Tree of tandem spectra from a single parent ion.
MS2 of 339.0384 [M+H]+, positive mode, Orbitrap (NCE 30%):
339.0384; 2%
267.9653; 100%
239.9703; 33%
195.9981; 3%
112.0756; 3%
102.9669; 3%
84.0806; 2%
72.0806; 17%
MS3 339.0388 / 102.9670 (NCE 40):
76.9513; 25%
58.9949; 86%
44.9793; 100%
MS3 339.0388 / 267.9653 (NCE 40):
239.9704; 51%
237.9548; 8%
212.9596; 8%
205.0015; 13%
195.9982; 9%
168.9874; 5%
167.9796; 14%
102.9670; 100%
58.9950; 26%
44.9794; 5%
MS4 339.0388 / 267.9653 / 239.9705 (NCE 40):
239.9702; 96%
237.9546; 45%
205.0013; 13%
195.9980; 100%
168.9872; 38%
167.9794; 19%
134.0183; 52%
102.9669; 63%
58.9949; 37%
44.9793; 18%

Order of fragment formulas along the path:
C15H16ClN2OS2+, minus C4H9N gives C11H7ClNOS2+, minus CO gives C10H7ClNS2+
Write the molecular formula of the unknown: C15H15ClN2OS2
Suggested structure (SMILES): O=C(CSc1nc(-c2ccc(Cl)cc2)cs1)N1CCCC1
